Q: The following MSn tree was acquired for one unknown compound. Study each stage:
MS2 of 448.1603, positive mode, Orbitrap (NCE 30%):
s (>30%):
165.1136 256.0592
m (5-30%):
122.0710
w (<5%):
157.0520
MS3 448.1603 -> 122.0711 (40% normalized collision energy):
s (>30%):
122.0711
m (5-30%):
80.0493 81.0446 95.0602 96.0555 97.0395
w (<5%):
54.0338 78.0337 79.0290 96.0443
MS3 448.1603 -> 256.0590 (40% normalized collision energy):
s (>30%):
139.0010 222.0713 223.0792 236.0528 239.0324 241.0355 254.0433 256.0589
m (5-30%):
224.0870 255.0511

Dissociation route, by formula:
C24H23FN5OS+ -(C18H15FN2OS)-> C6H8N3+
C24H23FN5OS+ -(C9H12N4O)-> C15H11FNS+
Adduct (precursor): [M+H]+. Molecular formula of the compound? C24H22FN5OS. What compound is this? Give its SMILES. O=C(Cc1c(Sc2cccc(F)c2)[nH]c2ccccc12)N1CCN(c2ncccn2)CC1. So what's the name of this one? 2-{2-[(3-FLUOROPHENYL)SULFANYL]-1H-INDOL-3-YL}-1-[4-(PYRIMIDIN-2-YL)PIPERAZIN-1-YL]ETHAN-1-ONE.
